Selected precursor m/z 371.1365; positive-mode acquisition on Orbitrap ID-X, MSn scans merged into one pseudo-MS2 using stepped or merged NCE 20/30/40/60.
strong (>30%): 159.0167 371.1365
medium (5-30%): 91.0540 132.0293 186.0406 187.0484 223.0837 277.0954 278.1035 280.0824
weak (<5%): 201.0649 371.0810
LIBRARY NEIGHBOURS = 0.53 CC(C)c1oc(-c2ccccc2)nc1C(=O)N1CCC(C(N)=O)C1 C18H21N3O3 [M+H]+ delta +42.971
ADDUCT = [M+Na]+
CANDIDATE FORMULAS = C21H20N2O3 (-0.3 ppm), C8H23Cl2FN10 (+1.3 ppm), C17H24F3O2P (+1.9 ppm); 32 CHNOPSFCl formulas within 5 ppm
FORMULA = C21H20N2O3
PRECURSOR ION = C21H20N2NaO3+
FRAGMENTS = 280.0824 C14H13N2NaO3+; 278.1035 C15H15N2NaO2+; 277.0954 C15H14N2NaO2+; 223.0837 C12H12N2NaO+; 187.0484 C8H8N2NaO2+; 186.0406 C8H7N2NaO2+; 159.0167 C6H4N2NaO2+; 132.0293 C5H5N2NaO+
SMILES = CC(Oc1ccccc1)C(=O)Nc1ncccc1OCc1ccccc1
